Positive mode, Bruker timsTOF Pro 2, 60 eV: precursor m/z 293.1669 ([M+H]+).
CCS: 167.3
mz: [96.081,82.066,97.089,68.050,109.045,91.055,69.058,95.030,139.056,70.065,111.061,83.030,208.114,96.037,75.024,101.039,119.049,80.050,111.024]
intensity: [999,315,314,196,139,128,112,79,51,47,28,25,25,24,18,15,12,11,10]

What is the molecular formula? C16H21FN2O2. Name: N-cyclopropyl-1-[2-(2-fluorophenoxy)ethyl]pyrrolidine-2-carboxamide. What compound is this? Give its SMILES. O=C(NC1CC1)C1CCCN1CCOc1ccccc1F.
